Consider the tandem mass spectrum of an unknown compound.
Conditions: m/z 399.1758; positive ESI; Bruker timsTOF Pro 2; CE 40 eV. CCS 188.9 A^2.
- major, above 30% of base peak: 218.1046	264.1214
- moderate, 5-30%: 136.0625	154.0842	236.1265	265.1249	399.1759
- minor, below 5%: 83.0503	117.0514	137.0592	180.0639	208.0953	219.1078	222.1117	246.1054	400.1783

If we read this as [M+H]+, the neutral should be 399.1758 - 1.0073 = 398.1685 Da.
114 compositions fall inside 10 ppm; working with C17H21F3N6O2 (+1.8 ppm; RDBE 9).
Breaking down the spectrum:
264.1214 C12H17F3NO2+, loss of C5H5N5
236.1265 C11H17F3NO+, loss of C6H5N5O
180.0639 C7H9F3NO+, loss of C10H13N5O
154.0842 C6H11F3N+, loss of C11H11N5O2
83.0503 C5H7O+, loss of C12H15F3N6O
The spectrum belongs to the C17H21F3N6O2 compound CC1(CC(F)(F)F)CN(C(=O)C2CCC(Cn3cnc4c(N)ncnc43)O2)C1.
